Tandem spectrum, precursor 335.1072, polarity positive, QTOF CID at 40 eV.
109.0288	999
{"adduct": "[M+H]+", "neutral_mass": "334.0987", "candidate_formulas": "C14H23O5PS (-1.4 ppm), C16H18N2O4S (+3.6 ppm), C14H21ClFN2O2P (-4.2 ppm), C11H24FO6PS (-4.8 ppm); 89 CHNOPSFCl formulas within 10 ppm", "formula": "C16H18N2O4S", "precursor_ion": "C16H19N2O4S+", "smiles": "O=S(=O)(c1ccccc1)N1CCN(C(=O)c2occc2C)CC1"}
